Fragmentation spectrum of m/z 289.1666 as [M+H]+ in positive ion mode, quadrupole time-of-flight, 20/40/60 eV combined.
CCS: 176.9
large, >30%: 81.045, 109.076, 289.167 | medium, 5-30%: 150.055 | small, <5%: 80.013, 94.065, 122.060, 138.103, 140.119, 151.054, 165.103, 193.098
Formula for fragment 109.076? C6H9N2+. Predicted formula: C15H20N4O2. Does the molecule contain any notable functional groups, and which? amide, pyrazole. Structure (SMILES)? n1oc(C(=O)N(C)Cc2cnn(CC)c2)c2c1CCCC2. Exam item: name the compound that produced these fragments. N-[(1-ethyl-1H-pyrazol-4-yl)methyl]-N-methyl-4,5,6,7-tetrahydro-2,1-benzoxazole-3-carboxamide.
